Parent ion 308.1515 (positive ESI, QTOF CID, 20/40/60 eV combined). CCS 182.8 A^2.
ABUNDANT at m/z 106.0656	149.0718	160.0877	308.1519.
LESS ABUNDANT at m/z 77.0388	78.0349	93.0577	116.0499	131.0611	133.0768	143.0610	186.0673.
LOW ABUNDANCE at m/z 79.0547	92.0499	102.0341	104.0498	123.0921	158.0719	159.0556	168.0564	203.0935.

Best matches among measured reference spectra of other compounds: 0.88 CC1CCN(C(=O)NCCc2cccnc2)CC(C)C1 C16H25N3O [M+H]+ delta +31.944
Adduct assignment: [M+H]+
Formula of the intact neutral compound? C17H17N5O
What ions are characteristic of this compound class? 77.0388 = phenyl
Which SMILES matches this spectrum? O=C(NCCc1cccnc1)Nc1cnn(-c2ccccc2)c1
Compound: 3-(1-phenyl-1H-pyrazol-4-yl)-1-[2-(pyridin-3-yl)ethyl]urea
